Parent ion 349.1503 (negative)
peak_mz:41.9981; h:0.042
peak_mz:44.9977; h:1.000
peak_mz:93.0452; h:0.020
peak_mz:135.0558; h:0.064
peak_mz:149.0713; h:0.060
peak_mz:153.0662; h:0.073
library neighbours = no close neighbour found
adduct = [M+HCOO]-
candidate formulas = C10H20F4N4O2 (-0.5 ppm), C9H21N8O2P (-1.4 ppm), C12H24ClF3N2O (-2.7 ppm), C11H16N10O (+4.1 ppm), C15H20N4O3 (-4.7 ppm); 13 CHNOPSFCl formulas within 5 ppm
formula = C15H20N4O3
groups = amide, piperidine, pyrimidine
smiles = NC(=O)C1CCCCN1C(=O)Cn1cnc2c(c1=O)CCC2
instrument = Orbitrap ID-X
collision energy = NCE 60
